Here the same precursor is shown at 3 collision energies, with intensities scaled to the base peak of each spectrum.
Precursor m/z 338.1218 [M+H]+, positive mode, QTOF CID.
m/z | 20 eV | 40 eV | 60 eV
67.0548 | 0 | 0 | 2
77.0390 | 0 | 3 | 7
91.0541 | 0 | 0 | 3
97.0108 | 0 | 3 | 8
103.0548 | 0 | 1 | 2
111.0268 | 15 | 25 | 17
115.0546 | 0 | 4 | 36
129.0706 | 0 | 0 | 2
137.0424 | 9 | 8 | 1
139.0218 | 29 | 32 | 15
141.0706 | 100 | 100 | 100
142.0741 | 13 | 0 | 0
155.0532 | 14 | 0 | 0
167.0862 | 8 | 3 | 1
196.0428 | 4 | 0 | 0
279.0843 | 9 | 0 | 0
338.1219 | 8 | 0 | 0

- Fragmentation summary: 155.0532 C8H11OS+, 141.0706 C11H9+, 139.0218 C7H7OS+, 111.0268 C6H7S+
- Identify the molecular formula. C20H19NO2S
- SMILES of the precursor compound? N(Cc1ccc2ccccc2c1)C(=O)CC1OCCc2ccsc21
- Chemical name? N-[(naphthalen-2-yl)methyl]-2-{4H,5H,7H-thieno[2,3-c]pyran-7-yl}acetamide
